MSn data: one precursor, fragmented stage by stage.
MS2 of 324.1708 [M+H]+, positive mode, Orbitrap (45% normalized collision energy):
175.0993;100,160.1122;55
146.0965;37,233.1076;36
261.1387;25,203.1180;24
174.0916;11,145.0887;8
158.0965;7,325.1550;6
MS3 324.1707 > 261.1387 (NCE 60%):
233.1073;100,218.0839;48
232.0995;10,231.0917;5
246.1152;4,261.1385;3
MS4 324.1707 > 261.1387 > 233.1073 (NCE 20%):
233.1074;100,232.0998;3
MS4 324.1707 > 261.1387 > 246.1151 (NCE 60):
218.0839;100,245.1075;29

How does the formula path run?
C19H22N3O2+ -(CH5NO2)-> C18H17N2+ -(C2H4)-> C16H13N2+
C19H22N3O2+ -(CH5NO2)-> C18H17N2+ -(CH3)-> C17H14N2+
What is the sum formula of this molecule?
C19H21N3O2
2D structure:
Cc1ccc(NC2CCCN(c3ccccc3)C2=O)cc1C(N)=O
